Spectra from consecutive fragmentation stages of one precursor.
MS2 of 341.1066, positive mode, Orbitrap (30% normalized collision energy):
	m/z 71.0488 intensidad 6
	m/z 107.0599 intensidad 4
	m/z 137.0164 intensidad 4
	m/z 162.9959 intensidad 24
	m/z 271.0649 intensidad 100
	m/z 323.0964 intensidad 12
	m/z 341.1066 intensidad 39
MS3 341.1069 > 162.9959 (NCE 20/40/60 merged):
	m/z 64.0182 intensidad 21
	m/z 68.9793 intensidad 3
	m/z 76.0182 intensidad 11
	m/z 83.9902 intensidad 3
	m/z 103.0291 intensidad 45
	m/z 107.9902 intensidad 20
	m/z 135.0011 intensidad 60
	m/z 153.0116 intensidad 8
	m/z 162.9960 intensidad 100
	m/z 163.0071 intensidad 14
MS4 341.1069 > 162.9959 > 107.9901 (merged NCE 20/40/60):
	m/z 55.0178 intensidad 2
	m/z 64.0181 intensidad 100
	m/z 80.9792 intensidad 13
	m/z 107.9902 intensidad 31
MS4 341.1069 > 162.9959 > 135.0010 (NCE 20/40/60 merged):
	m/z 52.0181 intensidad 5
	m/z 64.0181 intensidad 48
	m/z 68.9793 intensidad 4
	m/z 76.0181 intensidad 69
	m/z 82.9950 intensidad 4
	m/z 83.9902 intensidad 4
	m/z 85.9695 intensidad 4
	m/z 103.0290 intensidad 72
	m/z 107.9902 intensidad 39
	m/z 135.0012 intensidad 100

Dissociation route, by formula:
C17H17N4O2S+ -(C10H14N2O)-> C7H3N2OS+ -(C2HNO)-> C5H2NS+
C17H17N4O2S+ -(C10H14N2O)-> C7H3N2OS+ -(CO)-> C6H3N2S+
Adduct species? [M+H]+. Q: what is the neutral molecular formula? C17H16N4O2S. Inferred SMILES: CCCC(=O)Nc1ccc(NC(=O)c2ccc3nsnc3c2)cc1.
